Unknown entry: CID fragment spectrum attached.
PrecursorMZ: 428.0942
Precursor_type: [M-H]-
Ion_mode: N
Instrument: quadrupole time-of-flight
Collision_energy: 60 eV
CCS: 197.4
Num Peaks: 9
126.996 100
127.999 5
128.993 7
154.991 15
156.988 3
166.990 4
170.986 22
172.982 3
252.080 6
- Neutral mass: 429.1013
- formula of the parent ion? C19H23ClNO6S-
- Exercise: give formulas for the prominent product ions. 252.080 C13H15ClNO2-, 170.986 C7H4ClO3-, 166.990 C8H4ClO2-, 154.991 C7H4ClO2-, 126.996 C6H4ClO-
- What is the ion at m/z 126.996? C6H4ClO-
- What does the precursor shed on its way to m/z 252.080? C6H8O4S
- Assigned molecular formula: C19H24ClNO6S
- rdbe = 8
- What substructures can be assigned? ester; amide; sulfone; phenol; benzene ring; aryl chloride
- Best-matching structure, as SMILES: O=C(OCC(=O)N(C1CCCCC1)C1CCS(=O)(=O)C1)c1cc(Cl)ccc1O
- Annotated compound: [cyclohexyl(1,1-dioxo-1lambda6-thiolan-3-yl)carbamoyl]methyl 5-chloro-2-hydroxybenzoate
